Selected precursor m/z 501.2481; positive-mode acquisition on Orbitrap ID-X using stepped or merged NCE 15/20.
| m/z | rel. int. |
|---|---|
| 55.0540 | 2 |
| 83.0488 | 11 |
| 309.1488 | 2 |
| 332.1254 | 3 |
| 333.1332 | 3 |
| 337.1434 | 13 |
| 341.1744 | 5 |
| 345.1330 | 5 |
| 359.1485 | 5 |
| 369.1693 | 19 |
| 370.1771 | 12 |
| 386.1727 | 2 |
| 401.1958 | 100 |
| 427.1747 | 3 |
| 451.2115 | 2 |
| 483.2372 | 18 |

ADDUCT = [M+H]+
FORMULA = C28H36O8
SMILES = CC=C(C)C(=O)Oc1c(OC)c(OC)cc2c1-c1c(cc(OC)c(OC)c1OC)CC(C)(O)C(C)C2
REPORTED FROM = Schisandra chinensis
